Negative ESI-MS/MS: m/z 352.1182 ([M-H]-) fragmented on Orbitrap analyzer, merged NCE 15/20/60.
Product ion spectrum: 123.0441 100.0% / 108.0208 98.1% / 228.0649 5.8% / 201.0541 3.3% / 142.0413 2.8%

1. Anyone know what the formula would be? C20H19NO5
2. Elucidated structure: COC(=O)c1ccc(C(=O)NCC#CCOc2ccccc2OC)cc1
